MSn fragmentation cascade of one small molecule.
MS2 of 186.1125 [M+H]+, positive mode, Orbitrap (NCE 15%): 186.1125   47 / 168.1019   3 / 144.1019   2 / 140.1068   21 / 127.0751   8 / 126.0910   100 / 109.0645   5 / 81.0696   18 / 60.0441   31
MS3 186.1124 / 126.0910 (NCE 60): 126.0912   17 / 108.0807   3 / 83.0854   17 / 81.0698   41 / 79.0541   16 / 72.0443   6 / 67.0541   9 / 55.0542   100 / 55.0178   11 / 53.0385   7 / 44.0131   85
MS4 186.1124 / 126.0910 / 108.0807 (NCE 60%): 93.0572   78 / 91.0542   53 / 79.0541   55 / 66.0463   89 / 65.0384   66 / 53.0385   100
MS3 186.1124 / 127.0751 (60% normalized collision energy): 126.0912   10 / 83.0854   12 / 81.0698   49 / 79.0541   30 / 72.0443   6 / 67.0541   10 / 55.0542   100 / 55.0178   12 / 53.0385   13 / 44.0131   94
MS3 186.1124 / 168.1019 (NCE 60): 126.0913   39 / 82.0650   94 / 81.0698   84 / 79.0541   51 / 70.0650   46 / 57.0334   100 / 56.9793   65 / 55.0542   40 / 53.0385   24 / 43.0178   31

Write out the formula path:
C9H16NO3+, minus C2H4O2 gives C7H12NO+, minus H2O gives C7H10N+
C9H16NO3+, minus C2H5NO gives C7H11O2+
C9H16NO3+, minus H2O gives C9H14NO2+
{"formula": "C9H15NO3", "smiles": "CC(=O)NC1CCC(C(=O)O)CC1"}
